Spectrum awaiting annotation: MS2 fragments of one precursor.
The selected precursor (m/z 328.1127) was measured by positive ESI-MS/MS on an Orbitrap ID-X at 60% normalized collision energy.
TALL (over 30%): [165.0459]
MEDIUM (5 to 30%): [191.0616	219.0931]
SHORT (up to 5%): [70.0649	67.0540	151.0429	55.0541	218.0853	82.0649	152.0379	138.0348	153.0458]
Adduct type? [M+H]+. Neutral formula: C14H18FN3O3S. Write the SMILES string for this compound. CN(C1CCN(c2nc3ccc(F)cc3o2)CC1)S(C)(=O)=O. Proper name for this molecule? N-[1-(6-fluoro-1,3-benzoxazol-2-yl)piperidin-4-yl]-N-methylmethanesulfonamide.
